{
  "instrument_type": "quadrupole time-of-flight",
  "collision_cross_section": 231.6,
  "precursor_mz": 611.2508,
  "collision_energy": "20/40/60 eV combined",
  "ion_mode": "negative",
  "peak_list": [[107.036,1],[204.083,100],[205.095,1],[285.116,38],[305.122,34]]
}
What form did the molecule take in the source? [2M-H]-. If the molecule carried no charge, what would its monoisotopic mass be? 306.1292. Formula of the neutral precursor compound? C15H16F2N4O. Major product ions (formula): 305.122 C15H15F2N4O-; 285.116 C15H14FN4O-; 204.083 C12H11FNO-. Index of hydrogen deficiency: 9. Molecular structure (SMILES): O=C(NCc1nnc[nH]1)C1(c2ccc(F)cc2F)CCCC1.
